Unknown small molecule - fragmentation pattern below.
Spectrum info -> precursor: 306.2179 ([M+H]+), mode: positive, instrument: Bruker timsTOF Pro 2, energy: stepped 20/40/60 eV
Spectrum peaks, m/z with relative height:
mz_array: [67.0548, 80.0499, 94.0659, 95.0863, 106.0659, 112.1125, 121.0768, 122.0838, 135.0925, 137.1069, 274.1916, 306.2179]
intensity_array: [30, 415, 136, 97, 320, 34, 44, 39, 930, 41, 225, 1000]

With [M+H]+ as the ion type, we get M = 306.2179 - 1.0073 = 305.2106.
Exam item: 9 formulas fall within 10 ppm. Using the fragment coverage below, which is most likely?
C17H27N3O2 +1.0 ppm, 100%
C15H32NO3P -4.4 ppm, 59%
C13H23N9 +9.8 ppm, 90%
C13H23N9 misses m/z 274.1916; C17H27N3O2 gets it as C16H24N3O+.
The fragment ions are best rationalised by C17H27N3O2 (delta +1.0 ppm, RDBE 6).
Key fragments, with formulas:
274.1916 C16H24N3O+, loss of methanol (CH4O)
135.0925 C8H11N2+, loss of C9H17NO2
106.0659 C7H8N+, loss of C10H20N2O2
94.0659 C6H8N+, loss of C11H20N2O2
80.0499 C5H6N+, loss of C12H22N2O2
Rough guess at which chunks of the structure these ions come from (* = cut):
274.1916 *C1(C)CC(NC(=O)N(C)C(C)c2ccncc2)C1(C)C
135.0925 *N(C)C(C)c1ccncc1
106.0659 *C(C)c1ccncc1
94.0659 *C(*)c1ccncc1
Final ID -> COC1(C)CC(NC(=O)N(C)C(C)c2ccncc2)C1(C)C | C17H27N3O2
